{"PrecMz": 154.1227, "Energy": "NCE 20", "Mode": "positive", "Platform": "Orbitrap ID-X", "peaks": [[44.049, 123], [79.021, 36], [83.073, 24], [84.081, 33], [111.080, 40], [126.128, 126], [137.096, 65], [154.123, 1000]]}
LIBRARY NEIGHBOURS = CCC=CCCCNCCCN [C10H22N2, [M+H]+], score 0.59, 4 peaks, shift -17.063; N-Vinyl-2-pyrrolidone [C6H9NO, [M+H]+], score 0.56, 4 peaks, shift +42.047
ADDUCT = [M+H-H2O]+
FORMULA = C9H17NO2
NEUTRAL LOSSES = H3N (ammonia) to 137.096, CO (carbon monoxide) to 126.128
DIAGNOSTIC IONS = 84.081 = tetrahydropyridinium (piperidine type)
SMILES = O=C(O)C(C)(C)C1CCCNC1
NAME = 2-methyl-2-(piperidin-3-yl)propanoic acid
